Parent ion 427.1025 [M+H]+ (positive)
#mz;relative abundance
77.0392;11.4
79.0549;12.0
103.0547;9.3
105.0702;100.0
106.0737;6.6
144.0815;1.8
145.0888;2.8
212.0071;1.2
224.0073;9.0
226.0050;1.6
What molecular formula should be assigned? C22H23BrN2O2
Determine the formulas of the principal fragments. 224.0073 C10H11BrN+; 105.0702 C8H9+; 103.0547 C8H7+; 79.0549 C6H7+; 77.0392 C6H5+
Any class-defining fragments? 77.0392 = phenyl
Structure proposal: Cc1ccc(CN2C(=O)CCC2C(=O)Nc2cc3c(cc2Br)CCC3)cc1
So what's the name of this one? N-(6-bromo-2,3-dihydro-1H-inden-5-yl)-1-[(4-methylphenyl)methyl]-5-oxopyrrolidine-2-carboxamide
Which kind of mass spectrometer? Bruker timsTOF Pro 2
Collision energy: 60 eV
Collision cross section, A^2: 199.8
